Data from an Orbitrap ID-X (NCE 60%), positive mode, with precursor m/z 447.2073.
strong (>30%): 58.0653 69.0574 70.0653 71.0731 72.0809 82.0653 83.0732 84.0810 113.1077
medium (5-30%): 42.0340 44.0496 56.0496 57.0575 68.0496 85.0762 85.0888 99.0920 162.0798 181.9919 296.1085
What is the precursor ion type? [M+H]+
Neutral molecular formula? C22H30N4O4S
In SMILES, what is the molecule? Cc1ccccc1OCCNC(=O)Nc1cccc(S(=O)(=O)N2CCCN(C)CC2)c1
